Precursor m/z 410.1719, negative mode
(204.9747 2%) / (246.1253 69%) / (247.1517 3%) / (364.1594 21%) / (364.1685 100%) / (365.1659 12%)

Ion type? [M+HCOO]-
Predicted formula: C21H23N3O3
Which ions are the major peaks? 364.1685 C21H22N3O3-; 246.1253 C13H16N3O2-
IHD? 12
Detected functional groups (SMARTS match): amide, benzene ring, pyrrolidine
Identify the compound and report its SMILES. NC(=O)c1ccc(CNC(=O)C2CCCN2C(=O)Cc2ccccc2)cc1
Instrument: Bruker timsTOF Pro 2
CE: 20 eV
Collision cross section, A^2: 198.2
